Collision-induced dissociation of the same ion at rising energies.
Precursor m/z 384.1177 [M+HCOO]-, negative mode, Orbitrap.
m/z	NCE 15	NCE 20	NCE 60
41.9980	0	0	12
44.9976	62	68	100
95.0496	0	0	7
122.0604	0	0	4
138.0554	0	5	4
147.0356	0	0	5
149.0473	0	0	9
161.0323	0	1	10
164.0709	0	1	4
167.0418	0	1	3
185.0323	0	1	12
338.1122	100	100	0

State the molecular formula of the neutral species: C16H16F3N3O2
Enter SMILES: Cc1cc(C(=O)NC2CN(c3cc(C(F)(F)F)ccn3)C2)c(C)o1
